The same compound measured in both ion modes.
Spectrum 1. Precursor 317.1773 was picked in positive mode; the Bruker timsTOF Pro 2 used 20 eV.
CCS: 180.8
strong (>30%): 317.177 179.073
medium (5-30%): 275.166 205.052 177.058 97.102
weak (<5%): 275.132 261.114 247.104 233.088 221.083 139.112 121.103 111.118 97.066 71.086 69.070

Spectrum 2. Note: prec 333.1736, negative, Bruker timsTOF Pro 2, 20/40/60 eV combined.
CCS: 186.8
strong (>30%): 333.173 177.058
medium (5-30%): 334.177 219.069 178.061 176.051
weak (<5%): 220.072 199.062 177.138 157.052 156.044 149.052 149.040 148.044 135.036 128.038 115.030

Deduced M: 334.1806 from 317.1773 as [M+H-H2O]+, 334.1809 from 333.1736 as [M-H]-.
- Elemental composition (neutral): C17H23FN4O2
- Assign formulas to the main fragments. from the [M+H-H2O]+ precursor, 275.166 C15H20FN4+; 205.052 C9H6FN4O+; 179.073 C8H8FN4+; 177.058 C8H6FN4+; 97.102 C7H13+
- Annotation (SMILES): CCCC(O)(CCC)CC(=O)Nc1ccc(-c2nc[nH]n2)cc1F
